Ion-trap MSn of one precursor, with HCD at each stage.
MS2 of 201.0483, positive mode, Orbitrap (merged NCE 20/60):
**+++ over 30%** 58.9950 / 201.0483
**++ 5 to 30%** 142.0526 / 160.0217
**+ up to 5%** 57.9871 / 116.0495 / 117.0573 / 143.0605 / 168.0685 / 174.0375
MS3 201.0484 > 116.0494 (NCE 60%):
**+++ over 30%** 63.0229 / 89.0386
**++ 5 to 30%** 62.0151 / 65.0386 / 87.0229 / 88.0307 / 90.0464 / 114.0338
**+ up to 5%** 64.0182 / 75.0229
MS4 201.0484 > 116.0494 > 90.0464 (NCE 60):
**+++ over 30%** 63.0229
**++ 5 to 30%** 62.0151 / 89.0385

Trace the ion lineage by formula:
C11H9N2S+ -(C3H3NS)-> C8H6N+ -(CN)-> C7H6+
adduct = [M+H]+
formula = C11H8N2S
np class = Alkaloids; Tryptophan alkaloids; Simple indole alkaloids
smiles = c1ccc2c(-c3nccs3)c[nH]c2c1
name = Camalexin
